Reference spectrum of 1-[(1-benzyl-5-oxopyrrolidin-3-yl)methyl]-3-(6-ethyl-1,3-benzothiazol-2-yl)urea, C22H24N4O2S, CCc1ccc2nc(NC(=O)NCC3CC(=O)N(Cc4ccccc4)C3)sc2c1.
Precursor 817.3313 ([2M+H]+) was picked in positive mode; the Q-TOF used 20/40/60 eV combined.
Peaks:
TALL (over 30%) at m/z 205.134.
MEDIUM (5 to 30%) at m/z 91.055, 205.043.
